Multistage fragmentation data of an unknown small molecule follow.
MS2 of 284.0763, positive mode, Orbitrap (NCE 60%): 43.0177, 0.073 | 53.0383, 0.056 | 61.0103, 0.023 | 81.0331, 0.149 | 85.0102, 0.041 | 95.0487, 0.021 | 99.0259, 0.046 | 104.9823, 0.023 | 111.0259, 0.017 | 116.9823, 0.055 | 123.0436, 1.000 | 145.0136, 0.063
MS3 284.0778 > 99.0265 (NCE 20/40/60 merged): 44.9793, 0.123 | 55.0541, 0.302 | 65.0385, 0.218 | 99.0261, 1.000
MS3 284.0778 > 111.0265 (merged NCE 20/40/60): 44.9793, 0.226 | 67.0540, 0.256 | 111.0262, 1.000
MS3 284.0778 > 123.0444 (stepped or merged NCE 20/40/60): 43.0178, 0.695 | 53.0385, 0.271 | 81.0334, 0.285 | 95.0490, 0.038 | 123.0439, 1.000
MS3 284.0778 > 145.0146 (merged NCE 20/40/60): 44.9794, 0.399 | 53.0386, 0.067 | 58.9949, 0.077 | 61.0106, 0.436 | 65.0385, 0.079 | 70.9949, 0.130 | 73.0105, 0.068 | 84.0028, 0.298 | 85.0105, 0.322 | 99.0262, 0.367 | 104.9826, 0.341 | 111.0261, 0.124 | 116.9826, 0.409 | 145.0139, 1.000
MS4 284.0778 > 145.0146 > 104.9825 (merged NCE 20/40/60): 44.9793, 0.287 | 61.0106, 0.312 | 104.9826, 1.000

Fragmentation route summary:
C13H18NO2S2+ -(C8H11NO2S)-> C5H7S+
C13H18NO2S2+ -(C7H11NO2S)-> C6H7S+
C13H18NO2S2+ -(C6H11NS2)-> C7H7O2+
C13H18NO2S2+ -(C7H9NO2)-> C6H9S2+ -(C3H4)-> C3H5S2+
Adduct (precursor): [M+H-H2O]+. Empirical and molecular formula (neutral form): C13H19NO3S2. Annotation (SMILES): Cc1cc(C(=O)NCC2(O)CSCCSC2)c(C)o1.
